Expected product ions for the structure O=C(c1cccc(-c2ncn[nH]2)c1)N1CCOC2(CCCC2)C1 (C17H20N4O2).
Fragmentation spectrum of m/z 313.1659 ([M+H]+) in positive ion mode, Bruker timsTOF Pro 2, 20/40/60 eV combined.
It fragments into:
strong (>30%): 144.056 [C8H6N3+] 172.051 [C9H6N3O+] 313.167 [C17H21N4O2+]
medium (5-30%): 90.034 [C6H4N+] 117.045 216.077 [C11H10N3O2+] 233.104 [C11H13N4O2+]
weak (<5%): 79.054 [C6H7+] 81.070 [C6H9+] 102.034 [C7H4N+] 124.112 [C8H14N+] 158.072
